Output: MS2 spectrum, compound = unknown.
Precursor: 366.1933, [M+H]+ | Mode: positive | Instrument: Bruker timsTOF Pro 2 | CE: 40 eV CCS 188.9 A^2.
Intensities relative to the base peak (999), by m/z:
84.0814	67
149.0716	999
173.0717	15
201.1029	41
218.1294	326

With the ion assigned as [M+H]+, the free molecule has mass 366.1933 - 1.0073 = 365.1860.
Of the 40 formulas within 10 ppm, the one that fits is C20H23N5O2 (+2.3 ppm, RDBE 12).
Fragments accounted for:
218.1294 C12H16N3O+, loss of C8H8N2O
201.1029 C12H13N2O+, loss of C8H11N3O
149.0716 C8H9N2O+, loss of C12H15N3O
84.0814 C5H10N+, loss of C15H14N4O2; tetrahydropyridinium (piperidine type)
Fragments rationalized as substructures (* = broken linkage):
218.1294 *N1CCC(n2c(=O)[nH]c3ccccc32)CC1
201.1029 *CCC(CC*)n1c(=O)[nH]c2ccccc21
149.0716 *C(=O)c1[nH]nc2c1CCCC2
84.0814 *C1CCN(*)CC1
Pretty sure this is O=C(c1[nH]nc2c1CCCC2)N1CCC(n2c(=O)[nH]c3ccccc32)CC1 - formula checks out as C20H23N5O2.
